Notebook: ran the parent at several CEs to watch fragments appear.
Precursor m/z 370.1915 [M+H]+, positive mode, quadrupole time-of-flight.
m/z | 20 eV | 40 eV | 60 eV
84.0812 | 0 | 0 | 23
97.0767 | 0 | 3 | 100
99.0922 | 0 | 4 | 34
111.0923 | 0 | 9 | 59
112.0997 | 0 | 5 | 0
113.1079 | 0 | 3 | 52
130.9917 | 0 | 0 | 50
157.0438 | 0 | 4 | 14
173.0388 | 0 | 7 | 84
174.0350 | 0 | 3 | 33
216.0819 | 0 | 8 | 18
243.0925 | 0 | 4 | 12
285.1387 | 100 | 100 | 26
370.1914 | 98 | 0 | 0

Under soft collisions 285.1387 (C12H21N4O2S+) leads; under hard collisions 97.0767 (C5H9N2+) leads.
Empirical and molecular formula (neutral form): C16H27N5O3S
Assigned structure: N1(C(C)C(=O)NC2CC2)CCN(S(=O)(=O)c2cn(C(C)C)cn2)CC1
